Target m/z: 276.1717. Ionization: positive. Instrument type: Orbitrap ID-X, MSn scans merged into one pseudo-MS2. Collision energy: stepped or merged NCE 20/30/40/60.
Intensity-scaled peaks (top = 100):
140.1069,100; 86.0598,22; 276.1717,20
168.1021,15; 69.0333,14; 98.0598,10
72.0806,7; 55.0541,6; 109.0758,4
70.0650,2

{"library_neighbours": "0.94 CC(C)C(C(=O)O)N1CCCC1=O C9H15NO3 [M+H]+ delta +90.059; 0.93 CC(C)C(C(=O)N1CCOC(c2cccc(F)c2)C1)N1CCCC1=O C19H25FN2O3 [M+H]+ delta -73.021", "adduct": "[M+H]+", "neutral_mass": "275.1634", "formula": "C15H21N3O2", "diagnostic_ions": "72.0806 = valine immonium, 70.0650 = pyrrolinium (proline/pyrrolidine immonium)", "groups": "amide, lactam, pyridine", "smiles": "Cc1ccncc1NC(=O)C(C(C)C)N1CCCC1=O"}
